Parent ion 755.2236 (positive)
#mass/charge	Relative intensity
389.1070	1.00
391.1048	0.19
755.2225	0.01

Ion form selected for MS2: [2M+Na]+. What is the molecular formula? C18H23ClN2O2S. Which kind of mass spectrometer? Bruker timsTOF Pro 2. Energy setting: stepped 20/40/60 eV. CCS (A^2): 278.7.
